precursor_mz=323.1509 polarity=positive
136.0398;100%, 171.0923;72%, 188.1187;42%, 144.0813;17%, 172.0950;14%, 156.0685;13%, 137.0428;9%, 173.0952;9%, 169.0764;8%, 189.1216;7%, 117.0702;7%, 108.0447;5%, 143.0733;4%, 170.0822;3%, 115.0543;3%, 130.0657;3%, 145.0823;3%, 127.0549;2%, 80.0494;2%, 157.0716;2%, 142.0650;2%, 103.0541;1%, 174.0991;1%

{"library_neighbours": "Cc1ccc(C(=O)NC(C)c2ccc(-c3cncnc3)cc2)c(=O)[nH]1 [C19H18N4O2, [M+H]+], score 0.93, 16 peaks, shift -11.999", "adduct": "[M+H]+", "neutral_mass": "322.1430", "formula": "C18H18N4O2", "smiles": "Cc1ccc(C(=O)NC(C)c2cccc(-n3ccnc3)c2)c(=O)[nH]1", "instrument": "Bruker timsTOF Pro 2", "collision_energy": "40 eV", "ccs": "184.2"}
